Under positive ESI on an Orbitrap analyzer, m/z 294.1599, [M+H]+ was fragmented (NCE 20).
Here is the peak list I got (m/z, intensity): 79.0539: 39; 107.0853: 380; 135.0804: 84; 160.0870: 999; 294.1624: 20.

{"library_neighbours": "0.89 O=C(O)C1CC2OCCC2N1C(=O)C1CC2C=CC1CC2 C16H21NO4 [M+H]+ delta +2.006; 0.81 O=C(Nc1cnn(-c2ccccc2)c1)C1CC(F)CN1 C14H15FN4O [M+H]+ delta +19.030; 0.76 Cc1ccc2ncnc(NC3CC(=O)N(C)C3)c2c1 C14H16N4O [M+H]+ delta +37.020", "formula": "C18H19N3O", "smiles": "O=C(Nc1[nH]ncc1-c1ccccc1)C1CC2C=CC1CC2"}
